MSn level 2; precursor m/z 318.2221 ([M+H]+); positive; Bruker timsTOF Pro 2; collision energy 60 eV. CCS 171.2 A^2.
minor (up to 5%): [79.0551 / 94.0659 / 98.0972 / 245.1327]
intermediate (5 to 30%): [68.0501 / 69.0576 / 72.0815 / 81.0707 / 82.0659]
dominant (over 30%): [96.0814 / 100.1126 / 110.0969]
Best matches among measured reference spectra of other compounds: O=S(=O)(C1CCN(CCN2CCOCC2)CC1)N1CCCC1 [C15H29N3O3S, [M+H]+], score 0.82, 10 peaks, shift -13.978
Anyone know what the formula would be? C15H31N3O2S
How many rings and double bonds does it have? 2
Inferred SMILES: CCN(CC)CCN1CCC(S(=O)(=O)N2CCCC2)CC1
Proper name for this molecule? diethyl({2-[4-(pyrrolidine-1-sulfonyl)piperidin-1-yl]ethyl})amine
